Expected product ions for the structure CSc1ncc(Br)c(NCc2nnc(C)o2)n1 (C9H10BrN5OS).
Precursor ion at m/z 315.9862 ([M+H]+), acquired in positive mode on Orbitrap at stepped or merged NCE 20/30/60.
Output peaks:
60.0443, 5%; 85.0396, 16%; 131.9443, 29%; 156.9395, 3%; 158.9552, 13%
183.9505, 8%; 202.9272, 85%; 229.9381, 4%; 231.9537, 100%; 247.9486, 10%
256.9489, 44%; 315.9861, 96%
